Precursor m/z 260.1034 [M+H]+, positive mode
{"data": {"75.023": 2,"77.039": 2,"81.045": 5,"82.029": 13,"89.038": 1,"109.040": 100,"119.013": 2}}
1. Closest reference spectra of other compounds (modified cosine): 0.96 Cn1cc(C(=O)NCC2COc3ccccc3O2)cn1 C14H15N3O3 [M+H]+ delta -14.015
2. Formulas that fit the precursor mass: C13H13N3O3 (+1.7 ppm), C9H17F3NO2P (+4.7 ppm), C8H14ClN7O (+5.0 ppm); 21 CHNOPSFCl formulas within 10 ppm
3. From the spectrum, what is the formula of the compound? C13H13N3O3
4. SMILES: COC(=O)c1cccc(NC(=O)c2cnn(C)c2)c1
5. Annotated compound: methyl 3-(1-methyl-1H-pyrazole-4-amido)benzoate
6. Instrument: Bruker timsTOF Pro 2
7. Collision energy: 60 eV
8. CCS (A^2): 161.2
